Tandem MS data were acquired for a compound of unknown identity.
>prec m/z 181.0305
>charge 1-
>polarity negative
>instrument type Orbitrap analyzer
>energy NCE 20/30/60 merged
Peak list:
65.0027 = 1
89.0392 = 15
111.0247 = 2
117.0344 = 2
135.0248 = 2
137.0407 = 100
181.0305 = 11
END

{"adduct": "[M-H]-", "neutral_mass": "182.0379", "precursor_ion": "C9H6FO3-", "fragments": "137.0407 C8H6FO-, 89.0392 C7H5-", "neutral_losses": "CO2 (carbon dioxide) to 137.0407", "formula": "C9H7FO3", "rdbe": "6", "groups": "carboxylic acid; benzene ring; aryl fluoride", "smiles": "O=C(O)C1Cc2cccc(F)c2O1"}
